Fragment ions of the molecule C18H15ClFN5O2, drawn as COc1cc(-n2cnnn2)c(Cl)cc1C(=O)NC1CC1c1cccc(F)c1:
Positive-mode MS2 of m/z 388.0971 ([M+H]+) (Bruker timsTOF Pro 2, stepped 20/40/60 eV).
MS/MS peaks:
103.054:112 109.045:159 117.045:134 123.062:93 133.044:144 135.061:177 151.007:97 165.994:133 168.009:403 175.051:709 179.002:208 183.032:428 184.016:334 193.988:283 209.011:999 211.027:362
